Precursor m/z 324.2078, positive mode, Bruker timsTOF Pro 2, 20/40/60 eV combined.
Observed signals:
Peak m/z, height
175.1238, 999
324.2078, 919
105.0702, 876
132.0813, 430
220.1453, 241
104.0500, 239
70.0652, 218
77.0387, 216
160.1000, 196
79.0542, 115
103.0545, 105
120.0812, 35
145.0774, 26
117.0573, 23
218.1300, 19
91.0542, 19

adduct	[M+H]+
formula	C20H25N3O
rdbe	10
smiles	CC(NC(=O)CN1CCN(c2ccccc2)CC1)c1ccccc1
name	N-(1-phenylethyl)-2-(4-phenylpiperazin-1-yl)acetamide
